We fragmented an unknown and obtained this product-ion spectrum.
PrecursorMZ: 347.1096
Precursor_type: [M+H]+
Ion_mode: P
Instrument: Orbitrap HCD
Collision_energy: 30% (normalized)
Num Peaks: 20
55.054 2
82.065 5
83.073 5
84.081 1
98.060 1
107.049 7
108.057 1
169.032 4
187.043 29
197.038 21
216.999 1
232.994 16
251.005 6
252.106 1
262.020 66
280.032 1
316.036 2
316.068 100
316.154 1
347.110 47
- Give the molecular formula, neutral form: C14H22N2O4S2
- Canonical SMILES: CNC1CCN(S(=O)(=O)c2cc(S(C)(=O)=O)ccc2C)CC1
